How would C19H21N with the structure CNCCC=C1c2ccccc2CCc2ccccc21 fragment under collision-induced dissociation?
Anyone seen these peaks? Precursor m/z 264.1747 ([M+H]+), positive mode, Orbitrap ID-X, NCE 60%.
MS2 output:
91.0539 | 100 "C7H7+"
105.0696 | 51 "C8H9+"
117.0696 | 45 "C9H9+"
203.0854 | 37 "C16H11+"
191.0853 | 36 "C15H11+"
178.0775 | 25 "C14H10+"
115.0539 | 25 "C9H7+"
217.1011 | 15 "C17H13+"
129.0696 | 15 "C10H9+"
70.0648 | 15 "C4H8N+"
204.0932 | 13 "C16H12+"
190.0775 | 12 "C15H10+"
79.0539 | 11 "C6H7+"
103.0539 | 10 "C8H7+"
179.0853 | 9 "C14H11+"
155.0852 | 8 "C12H11+"
218.1089 | 7 "C17H14+"
205.1012 | 7 "C16H13+"
202.0776 | 7 "C16H10+"
141.0695 | 7 "C11H9+"
